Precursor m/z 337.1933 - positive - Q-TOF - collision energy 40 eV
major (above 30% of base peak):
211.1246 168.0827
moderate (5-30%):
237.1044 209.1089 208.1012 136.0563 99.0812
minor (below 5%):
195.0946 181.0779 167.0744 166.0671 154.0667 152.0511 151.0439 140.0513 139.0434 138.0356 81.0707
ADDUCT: [M+H]+
FORMULA: C18H25FN2O3
SMILES: COc1cc(F)ccc1N1CCN(C(=O)C2CCCOC2C)CC1
